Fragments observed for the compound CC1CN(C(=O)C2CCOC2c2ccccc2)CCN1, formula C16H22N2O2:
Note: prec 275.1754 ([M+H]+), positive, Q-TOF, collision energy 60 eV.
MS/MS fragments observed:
70.029;32(C3H4NO+)  70.066;21(C4H8N+)  71.061;24(C3H7N2+)  82.066;40(C5H8N+)  83.061;72(C4H7N2+)  84.069;82(C4H8N2+)
84.081;96(C5H10N+)  85.076;21(C4H9N2+)  91.055;100(C7H7+)  97.076;33(C5H9N2+)  98.084;46(C5H10N2+)  99.091;29(C5H11N2+)
101.108;41(C5H13N2+)  115.055;47(C9H7+)  127.087;20(C6H11N2O+)  128.063;36(C10H8+)
